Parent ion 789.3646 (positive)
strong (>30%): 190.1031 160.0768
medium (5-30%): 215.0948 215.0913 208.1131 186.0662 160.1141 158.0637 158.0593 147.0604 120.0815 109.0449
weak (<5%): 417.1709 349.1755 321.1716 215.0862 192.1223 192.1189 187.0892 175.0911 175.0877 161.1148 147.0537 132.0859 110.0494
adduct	[2M+H]+
neutral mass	394.1805
formula	C22H23FN4O2
fragments	215.0913 C11H11N4O+; 208.1131 C12H15FNO+; 190.1031 C12H13FN+
diagnostic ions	109.0449 = fluorobenzyl
smiles	Cc1ccc(-n2cc(C(=O)N3CCC(O)(Cc4ccc(F)cc4)CC3)nn2)cc1
instrument	Bruker timsTOF Pro 2
collision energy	60 eV
ccs	289.7
